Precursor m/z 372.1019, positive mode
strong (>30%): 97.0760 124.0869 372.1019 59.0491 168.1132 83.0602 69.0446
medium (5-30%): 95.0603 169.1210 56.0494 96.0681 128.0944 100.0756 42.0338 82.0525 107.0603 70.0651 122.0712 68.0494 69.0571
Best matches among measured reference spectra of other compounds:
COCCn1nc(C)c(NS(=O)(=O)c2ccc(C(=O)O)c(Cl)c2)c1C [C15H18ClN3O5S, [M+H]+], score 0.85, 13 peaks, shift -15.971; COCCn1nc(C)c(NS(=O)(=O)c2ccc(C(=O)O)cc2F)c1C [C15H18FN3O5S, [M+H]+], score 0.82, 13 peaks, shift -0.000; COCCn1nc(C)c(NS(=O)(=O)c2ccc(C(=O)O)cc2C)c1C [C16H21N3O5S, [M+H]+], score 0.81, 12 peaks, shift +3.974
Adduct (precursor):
[M+H]+
Formula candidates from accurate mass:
C14H20ClF2NO6 (-0.3 ppm), C15H18FN3O5S (-1.3 ppm), C10H21F3NO8P (-2.9 ppm), C14H16F2N5O3P (-3.4 ppm), C15H15F2N3O6 (+4.7 ppm); 61 CHNOPSFCl formulas within 5 ppm
Formula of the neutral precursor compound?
C15H18FN3O5S
Exercise: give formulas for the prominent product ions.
124.0869 C6H10N3+, 97.0760 C5H9N2+, 59.0491 C3H7O+
Which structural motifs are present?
carboxylic acid, methoxy, sulfonamide, benzene ring, pyrazole, aryl fluoride
Output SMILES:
COCCn1nc(C)c(NS(=O)(=O)c2ccc(C(=O)O)c(F)c2)c1C
Which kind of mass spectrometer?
Orbitrap ID-X, MSn scans merged into one pseudo-MS2
Which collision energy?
stepped or merged NCE 20/40/45/60
